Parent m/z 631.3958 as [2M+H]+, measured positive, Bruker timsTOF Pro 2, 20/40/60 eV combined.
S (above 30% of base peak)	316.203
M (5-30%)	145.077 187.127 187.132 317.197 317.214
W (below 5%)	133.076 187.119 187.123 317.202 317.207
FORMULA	C18H25N3O2
SMILES	O1CC(C(=O)NC(CC(C)C)c2nc3ccccc3[nH]2)CC1C
NAME	N-[1-(1H-1,3-benzodiazol-2-yl)-3-methylbutyl]-5-methyloxolane-3-carboxamide
